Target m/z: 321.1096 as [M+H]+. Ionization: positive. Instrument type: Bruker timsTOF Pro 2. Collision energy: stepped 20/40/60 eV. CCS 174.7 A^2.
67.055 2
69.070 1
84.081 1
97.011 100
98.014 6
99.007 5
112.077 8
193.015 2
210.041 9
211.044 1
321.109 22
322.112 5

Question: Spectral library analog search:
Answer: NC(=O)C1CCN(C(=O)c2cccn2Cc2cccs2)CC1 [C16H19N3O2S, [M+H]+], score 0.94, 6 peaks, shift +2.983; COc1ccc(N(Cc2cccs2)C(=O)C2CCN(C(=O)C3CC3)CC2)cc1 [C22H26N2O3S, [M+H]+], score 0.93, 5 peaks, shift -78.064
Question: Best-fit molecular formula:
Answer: C16H20N2OS2
Question: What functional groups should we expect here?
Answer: amide, primary amine, thiophene
Question: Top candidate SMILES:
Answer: NC1CCC(C(=O)N(Cc2cccs2)Cc2cccs2)C1
